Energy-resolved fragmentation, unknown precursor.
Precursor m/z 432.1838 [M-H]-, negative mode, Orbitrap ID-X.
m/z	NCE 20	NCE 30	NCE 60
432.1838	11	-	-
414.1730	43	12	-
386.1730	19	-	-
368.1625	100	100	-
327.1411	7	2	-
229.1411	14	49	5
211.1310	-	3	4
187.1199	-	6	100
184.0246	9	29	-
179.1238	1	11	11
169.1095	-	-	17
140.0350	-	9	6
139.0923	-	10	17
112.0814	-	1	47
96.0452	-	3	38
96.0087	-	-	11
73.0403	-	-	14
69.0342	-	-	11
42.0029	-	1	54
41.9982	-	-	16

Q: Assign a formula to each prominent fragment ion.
414.1730 C15H24N7O7-, 229.1411 C8H17N6O2-, 184.0246 C7H6NO5-, 169.1095 C7H13N4O-, 96.0452 C5H6NO-, 96.0087 C4H2NO2-, 73.0403 C2H5N2O-, 69.0342 C4H5O-
Give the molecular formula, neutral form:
C15H27N7O8
Chemotaxonomic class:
Amino acids, peptides, and analogues
Give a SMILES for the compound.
NC(N)=NCCCC(N)C(=O)NCC(=O)NC(CC(=O)O)C(=O)NC(CO)C(=O)O
What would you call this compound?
Arg-gly-asp-ser
